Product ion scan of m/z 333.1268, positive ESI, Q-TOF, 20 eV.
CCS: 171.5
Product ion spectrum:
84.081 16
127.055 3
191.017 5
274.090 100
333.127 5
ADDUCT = [M+H]+
FORMULA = C17H20N2O3S
SMILES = CNC(=O)C1CCCCN1S(=O)(=O)c1cccc2ccccc12
